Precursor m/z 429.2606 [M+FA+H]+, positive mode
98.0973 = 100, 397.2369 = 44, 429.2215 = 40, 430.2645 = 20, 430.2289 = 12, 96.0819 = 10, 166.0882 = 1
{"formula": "C21H30N6O", "fragments": "98.0973 C6H12N+; 96.0819 C6H10N+", "rdbe": "10", "smiles": "Cc1cc(-n2cncn2)ccc1C(=O)NC1CCN(C2CCN(C)CC2)CC1", "name": "2-methyl-N-{1'-methyl-[1,4'-bipiperidin]-4-yl}-4-(1H-1,2,4-triazol-1-yl)benzamide", "instrument": "Bruker timsTOF Pro 2", "collision_energy": "20/40/60 eV combined", "ccs": "211.0"}
